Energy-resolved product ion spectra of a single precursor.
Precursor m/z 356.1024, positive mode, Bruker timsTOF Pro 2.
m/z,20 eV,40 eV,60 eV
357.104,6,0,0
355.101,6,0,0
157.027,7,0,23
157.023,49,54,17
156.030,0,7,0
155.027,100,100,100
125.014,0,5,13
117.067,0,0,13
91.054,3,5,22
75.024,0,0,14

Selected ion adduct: [M+Na]+. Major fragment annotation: 91.054 C7H7+; 75.024 C6H3+. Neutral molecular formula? C16H19N3O3S. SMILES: n1cc(C(=O)NC2(C)CCS(=O)(=O)C2)cn1-c1ccccc1C.
